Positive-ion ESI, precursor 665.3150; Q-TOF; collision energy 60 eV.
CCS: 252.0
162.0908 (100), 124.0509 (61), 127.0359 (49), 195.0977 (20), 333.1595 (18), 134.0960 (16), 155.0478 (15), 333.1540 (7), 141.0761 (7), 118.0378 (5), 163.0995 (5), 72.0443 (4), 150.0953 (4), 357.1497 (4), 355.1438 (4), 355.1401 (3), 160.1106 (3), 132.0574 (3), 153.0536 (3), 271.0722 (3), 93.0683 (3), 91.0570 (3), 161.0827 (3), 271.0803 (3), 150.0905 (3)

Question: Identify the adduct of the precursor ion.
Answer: [2M+H]+
Question: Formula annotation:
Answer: C21H20N2O2
Question: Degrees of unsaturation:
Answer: 13
Question: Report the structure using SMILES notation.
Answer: c1cccc2cccc(C(=O)NCc3ccc(C(=O)N(C)C)cc3)c12
